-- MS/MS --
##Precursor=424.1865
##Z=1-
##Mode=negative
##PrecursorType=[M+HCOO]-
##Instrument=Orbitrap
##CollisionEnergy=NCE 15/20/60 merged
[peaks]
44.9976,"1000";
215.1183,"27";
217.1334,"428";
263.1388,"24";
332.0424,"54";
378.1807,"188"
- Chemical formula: C22H25N3O3
- Which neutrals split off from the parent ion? CH2O2 (formic acid from the adduct) to 378.1807
- Structure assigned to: N4-benzyl-N1-(2,3-dihydro-1-benzofuran-3-yl)piperidine-1,4-dicarboxamide
- Structure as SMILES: O=C(NCc1ccccc1)C1CCN(C(=O)NC2COc3ccccc32)CC1
